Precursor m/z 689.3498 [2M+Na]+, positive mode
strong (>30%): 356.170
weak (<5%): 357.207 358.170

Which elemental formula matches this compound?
C16H23N5O3
Main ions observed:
356.170 C16H23N5NaO3+
MS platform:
Bruker timsTOF Pro 2
Which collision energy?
40 eV
CCS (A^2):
262.1
